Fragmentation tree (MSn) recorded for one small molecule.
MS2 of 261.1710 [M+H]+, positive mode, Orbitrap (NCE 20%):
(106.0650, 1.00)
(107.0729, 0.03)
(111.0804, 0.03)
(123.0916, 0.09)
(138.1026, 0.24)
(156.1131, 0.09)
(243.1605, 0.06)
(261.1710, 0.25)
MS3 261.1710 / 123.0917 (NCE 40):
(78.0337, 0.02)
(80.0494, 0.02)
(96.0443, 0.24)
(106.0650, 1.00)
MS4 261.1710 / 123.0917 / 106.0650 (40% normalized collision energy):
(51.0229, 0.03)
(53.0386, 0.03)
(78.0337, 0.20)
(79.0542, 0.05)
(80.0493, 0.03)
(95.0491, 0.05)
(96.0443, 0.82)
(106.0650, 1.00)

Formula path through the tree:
C14H21N4O+, minus C7H10N2O gives C7H11N2+, minus H3N gives C7H8N+
Question: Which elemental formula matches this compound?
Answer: C14H20N4O
Question: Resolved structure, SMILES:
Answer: CC(C)C(O)Cc1cn(C(C)c2ccccn2)nn1
